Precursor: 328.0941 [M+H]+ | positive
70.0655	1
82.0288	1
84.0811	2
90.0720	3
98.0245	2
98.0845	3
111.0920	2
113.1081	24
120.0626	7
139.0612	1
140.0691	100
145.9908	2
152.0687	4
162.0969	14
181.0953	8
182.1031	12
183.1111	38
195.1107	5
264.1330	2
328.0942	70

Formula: C11H16F3N3O3S
Fragments: 183.1111 C7H14F3N2+; 140.0691 C5H9F3N+; 113.1081 C6H13N2+
Rdbe: 4
Smiles: c1cc(CS(=O)(=O)N2CCN(C(C)C(F)(F)F)CC2)no1
Instrument: Bruker timsTOF Pro 2
Collision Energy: stepped 20/40/60 eV
Ccs: 158.3
